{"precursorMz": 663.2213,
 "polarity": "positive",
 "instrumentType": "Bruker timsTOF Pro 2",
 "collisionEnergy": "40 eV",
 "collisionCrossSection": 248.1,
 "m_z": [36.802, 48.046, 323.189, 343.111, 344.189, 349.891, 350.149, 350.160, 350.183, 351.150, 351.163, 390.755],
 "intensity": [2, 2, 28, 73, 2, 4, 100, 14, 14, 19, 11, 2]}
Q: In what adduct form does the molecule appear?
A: [2M+Na]+
Q: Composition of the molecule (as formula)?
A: C16H17FN2O4
Q: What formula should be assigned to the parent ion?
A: C32H34F2N4NaO8+
Q: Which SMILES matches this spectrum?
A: COC(=O)C(Cc1ccc(F)cc1)NC(=O)c1oc(C)nc1C
